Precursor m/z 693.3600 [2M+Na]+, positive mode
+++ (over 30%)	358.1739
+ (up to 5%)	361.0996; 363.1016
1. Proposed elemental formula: C17H25N3O4
2. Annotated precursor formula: C34H50N6NaO8+
3. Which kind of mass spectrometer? Bruker timsTOF Pro 2
4. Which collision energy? 20 eV
5. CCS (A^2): 254.1
